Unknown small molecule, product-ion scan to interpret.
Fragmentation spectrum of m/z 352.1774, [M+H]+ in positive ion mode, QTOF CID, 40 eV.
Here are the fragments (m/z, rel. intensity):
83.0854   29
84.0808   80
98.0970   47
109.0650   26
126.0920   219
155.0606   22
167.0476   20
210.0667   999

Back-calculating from [M+H]+, 352.1774 - 1.0073 yields a neutral mass of 351.1701 Da.
Searched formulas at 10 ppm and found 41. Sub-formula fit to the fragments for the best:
C11H23ClFN9O +0.9 ppm, 97%
C10H23FN9O2P +1.4 ppm, 99%
C19H21N5O2 +1.7 ppm, 100%
C11H25N7O4S +3.6 ppm, 98%
C14H19F2N9 -8.6 ppm, 85%
Result: C19H21N5O2 explains the most MS/MS signal at +1.7 ppm, RDBE 12.
Which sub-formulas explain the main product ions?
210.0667 C12H8N3O+, loss of C7H14N2O
126.0920 C7H12NO+, loss of C12H10N4O
98.0970 C6H12N+, loss of C13H10N4O2
84.0808 C5H10N+, loss of C14H12N4O2; tetrahydropyridinium (piperidine type)
Fragment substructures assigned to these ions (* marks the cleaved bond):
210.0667 *C(=O)c1cc(C)n(-c2cccc(C#N)c2)n1
126.0920 *C1CCC(=O)NC1(C)C
Taken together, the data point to n1(-c2cccc(C#N)c2)nc(C(=O)NC2CCC(=O)NC2(C)C)cc1C (C19H21N5O2).
